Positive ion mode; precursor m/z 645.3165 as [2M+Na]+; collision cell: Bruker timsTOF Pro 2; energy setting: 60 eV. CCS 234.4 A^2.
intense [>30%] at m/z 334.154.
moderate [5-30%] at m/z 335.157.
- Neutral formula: C18H21N3O2
